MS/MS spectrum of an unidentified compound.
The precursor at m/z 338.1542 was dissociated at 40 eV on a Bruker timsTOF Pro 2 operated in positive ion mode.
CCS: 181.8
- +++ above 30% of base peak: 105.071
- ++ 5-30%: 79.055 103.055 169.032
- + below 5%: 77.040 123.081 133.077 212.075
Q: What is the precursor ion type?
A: [M+H]+
Q: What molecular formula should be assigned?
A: C16H23N3O3S
Q: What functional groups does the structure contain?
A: sulfonamide; benzene ring
Q: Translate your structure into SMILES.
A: Cc1ccc(S(=O)(=O)NC(C)c2nc(C(C)(C)C)no2)cc1C
